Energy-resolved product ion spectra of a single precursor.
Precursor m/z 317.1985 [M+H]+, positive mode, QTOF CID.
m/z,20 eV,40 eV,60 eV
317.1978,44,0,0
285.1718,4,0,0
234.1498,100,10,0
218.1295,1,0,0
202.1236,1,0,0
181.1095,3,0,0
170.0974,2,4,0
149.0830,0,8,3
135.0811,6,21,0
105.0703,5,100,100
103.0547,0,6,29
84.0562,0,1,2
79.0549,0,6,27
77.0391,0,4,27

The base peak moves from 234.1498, C14H20NO2+, at the lowest energy to 105.0703, C8H9+, at the highest.
1. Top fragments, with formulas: 234.1498 C14H20NO2+, 135.0811 C9H11O+, 105.0703 C8H9+, 103.0547 C8H7+, 79.0549 C6H7+, 77.0391 C6H5+
2. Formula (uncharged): C17H24N4O2
3. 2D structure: COCc1cccc(CN2CC(OC)CC2c2nc(C)n[nH]2)c1
4. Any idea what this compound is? 5-[(2S,4R)-4-methoxy-1-{[3-(methoxymethyl)phenyl]methyl}pyrrolidin-2-yl]-3-methyl-1H-1,2,4-triazole
